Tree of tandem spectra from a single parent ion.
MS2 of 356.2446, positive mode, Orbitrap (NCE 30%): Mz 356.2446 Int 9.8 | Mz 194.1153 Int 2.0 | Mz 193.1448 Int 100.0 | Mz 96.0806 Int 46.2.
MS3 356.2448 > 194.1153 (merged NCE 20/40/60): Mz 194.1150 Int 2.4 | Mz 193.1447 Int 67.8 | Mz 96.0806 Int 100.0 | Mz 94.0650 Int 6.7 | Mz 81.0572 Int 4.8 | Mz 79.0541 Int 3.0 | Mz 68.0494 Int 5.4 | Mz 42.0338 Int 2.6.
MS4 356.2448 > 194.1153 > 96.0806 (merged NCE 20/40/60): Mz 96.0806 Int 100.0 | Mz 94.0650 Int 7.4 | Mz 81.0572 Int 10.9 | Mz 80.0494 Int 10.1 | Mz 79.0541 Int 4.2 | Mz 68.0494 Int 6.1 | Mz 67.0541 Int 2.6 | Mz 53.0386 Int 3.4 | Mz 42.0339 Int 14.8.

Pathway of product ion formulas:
C20H30N5O+ -(C11H16N)-> C9H14N4O+ -(C3H4N3O)-> C6H10N+
- In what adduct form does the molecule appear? [M+H]+
- what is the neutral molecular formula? C20H29N5O
- 2D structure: C1CN(CC(=O)N(c2ccccc2)C(C)C)CCC1c1nncn1CC
